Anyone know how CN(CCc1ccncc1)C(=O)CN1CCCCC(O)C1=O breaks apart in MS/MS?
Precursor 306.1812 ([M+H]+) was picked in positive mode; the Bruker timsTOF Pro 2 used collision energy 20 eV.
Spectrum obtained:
# m/z	相対強度	帰属
306.182	27	C16H24N3O3+
201.124	7	C9H17N2O3+
170.082	100	C8H12NO3+
142.087	19	C7H12NO2+
137.108	3	C8H13N2+
114.092	4	C6H12NO+
106.066	80	C7H8N+
CCS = 164.2
